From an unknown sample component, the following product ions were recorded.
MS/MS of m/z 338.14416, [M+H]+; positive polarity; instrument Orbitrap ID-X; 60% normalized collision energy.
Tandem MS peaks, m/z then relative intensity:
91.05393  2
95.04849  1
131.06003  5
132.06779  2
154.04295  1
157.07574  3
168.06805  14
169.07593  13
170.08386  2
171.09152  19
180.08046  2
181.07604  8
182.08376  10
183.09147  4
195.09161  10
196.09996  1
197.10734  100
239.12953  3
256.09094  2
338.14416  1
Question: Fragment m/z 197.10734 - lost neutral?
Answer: C5H7N3S
Question: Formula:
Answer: C18H19N5S
Question: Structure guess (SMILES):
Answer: c1cnc2nc(C3CCN(c4nnc(C5CC5)s4)CC3)ccc2c1
Question: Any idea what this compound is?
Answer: 2-[1-(5-cyclopropyl-1,3,4-thiadiazol-2-yl)piperidin-4-yl]-1,8-naphthyridine
